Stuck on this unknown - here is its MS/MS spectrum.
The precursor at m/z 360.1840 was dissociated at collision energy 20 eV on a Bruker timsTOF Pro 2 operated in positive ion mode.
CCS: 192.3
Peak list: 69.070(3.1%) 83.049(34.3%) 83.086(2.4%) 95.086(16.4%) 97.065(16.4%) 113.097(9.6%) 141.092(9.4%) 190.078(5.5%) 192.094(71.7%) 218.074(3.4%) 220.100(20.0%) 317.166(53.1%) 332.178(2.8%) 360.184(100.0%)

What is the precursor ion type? [M+H]+. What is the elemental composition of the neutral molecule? C18H22FN5O2. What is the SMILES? CC(C(=O)Nc1cc(-n2nnnc2C2CC2)ccc1F)C1CCOCC1. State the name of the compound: N-[5-(5-cyclopropyl-1H-1,2,3,4-tetrazol-1-yl)-2-fluorophenyl]-2-(oxan-4-yl)propanamide.
